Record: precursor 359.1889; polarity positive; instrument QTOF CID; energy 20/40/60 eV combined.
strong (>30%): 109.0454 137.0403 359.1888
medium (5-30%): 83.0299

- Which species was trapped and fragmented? [M+H]+
- Formula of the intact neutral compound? C19H23FN4O2
- Structure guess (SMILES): CCOc1ccnc(N2CCCN(C(=O)c3ccc(F)cc3C)CC2)n1
